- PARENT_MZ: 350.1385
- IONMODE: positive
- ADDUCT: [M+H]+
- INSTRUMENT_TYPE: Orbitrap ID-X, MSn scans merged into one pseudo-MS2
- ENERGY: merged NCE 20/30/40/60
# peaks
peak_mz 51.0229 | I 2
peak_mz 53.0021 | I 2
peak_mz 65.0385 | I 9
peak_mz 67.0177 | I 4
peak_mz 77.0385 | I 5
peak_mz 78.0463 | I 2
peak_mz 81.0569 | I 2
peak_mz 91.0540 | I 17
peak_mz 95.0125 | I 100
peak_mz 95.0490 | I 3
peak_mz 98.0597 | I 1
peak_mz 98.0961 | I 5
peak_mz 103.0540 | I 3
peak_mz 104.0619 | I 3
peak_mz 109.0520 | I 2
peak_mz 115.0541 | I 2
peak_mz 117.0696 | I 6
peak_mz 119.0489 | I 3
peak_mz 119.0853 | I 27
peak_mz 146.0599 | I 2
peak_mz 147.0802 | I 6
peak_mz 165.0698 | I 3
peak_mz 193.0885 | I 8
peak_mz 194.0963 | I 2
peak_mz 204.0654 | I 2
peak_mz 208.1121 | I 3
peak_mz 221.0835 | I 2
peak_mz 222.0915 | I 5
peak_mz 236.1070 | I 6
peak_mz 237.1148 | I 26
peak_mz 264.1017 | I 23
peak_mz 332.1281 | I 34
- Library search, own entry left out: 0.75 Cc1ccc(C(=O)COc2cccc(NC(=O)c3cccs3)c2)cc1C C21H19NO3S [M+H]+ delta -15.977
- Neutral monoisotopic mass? 349.1314
- Formulas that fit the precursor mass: C21H19NO4 (-0.5 ppm), C15H20N5O3P (+2.4 ppm), C14H19N7O2S (-2.5 ppm), C14H16FN7O3 (+3.9 ppm), C22H15N5 (-4.4 ppm); 35 CHNOPSFCl formulas within 5 ppm
- Predicted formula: C21H19NO4
- Give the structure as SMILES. Cc1ccc(C(=O)C(C)Oc2cccc(NC(=O)c3ccco3)c2)cc1
